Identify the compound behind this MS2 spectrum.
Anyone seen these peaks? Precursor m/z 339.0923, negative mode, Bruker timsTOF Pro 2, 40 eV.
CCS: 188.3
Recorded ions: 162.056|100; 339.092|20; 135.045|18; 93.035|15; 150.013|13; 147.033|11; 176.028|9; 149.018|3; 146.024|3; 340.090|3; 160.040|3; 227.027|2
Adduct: [M-H]-
Formula: C17H16N4O2S
Smiles: O=C(c1cccc(O)c1)N1CCN(c2ncnc3ccsc23)CC1
